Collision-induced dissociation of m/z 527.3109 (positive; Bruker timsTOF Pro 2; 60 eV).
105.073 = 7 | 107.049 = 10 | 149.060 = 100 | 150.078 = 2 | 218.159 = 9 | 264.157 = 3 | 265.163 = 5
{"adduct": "[2M+H]+", "formula": "C15H21NO3", "fragments": "149.060 C9H9O2+, 107.049 C7H7O+", "smiles": "CC(C)(C)CC(=O)NCc1ccc(CC(=O)O)cc1"}
